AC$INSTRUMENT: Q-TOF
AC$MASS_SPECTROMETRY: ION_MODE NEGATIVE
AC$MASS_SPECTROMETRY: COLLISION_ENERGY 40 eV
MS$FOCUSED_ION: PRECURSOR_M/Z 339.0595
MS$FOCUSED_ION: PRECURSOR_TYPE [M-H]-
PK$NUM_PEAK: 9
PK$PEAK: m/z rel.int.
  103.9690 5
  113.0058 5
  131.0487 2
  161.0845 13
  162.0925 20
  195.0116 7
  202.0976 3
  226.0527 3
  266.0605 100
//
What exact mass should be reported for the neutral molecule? 340.0664
Which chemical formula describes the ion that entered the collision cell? C13H15N4O3S2-
State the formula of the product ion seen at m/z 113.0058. C5H5OS-
How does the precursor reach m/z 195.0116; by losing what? C4H8N4S
Neutral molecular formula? C13H16N4O3S2
Count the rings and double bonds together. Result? 8
Any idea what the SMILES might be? Cc1nnc(NS(=O)(=O)c2ccc(NC(=O)C(C)C)cc2)s1
